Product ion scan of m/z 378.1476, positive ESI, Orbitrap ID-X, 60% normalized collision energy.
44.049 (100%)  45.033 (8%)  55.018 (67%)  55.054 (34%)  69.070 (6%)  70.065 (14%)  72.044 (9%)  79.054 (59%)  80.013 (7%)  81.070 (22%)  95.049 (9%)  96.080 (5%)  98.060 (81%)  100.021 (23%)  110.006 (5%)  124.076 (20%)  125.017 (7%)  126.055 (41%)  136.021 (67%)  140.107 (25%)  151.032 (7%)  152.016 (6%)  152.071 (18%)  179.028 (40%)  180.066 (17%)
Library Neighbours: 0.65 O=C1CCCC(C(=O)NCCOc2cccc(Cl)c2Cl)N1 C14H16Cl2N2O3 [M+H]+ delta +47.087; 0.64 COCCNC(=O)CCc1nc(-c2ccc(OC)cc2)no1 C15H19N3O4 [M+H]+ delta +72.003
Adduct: [M+H]+
Formula: C18H23N3O4S
Smiles: COC1CCC2OCCN(C(=O)CCc3nc(-c4cccs4)no3)C2C1
